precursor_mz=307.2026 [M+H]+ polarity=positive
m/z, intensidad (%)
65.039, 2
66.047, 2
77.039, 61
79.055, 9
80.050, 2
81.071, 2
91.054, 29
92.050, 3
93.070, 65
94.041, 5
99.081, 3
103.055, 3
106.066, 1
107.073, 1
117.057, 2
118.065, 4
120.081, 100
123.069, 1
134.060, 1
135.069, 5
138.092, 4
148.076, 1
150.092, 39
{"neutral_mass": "306.1943", "formula": "C17H26N2O3", "smiles": "COc1c(C)cnc(CN(C)C(=O)C2CCCOC2C)c1C", "instrument": "Bruker timsTOF Pro 2", "collision_energy": "60 eV", "ccs": "174.1"}
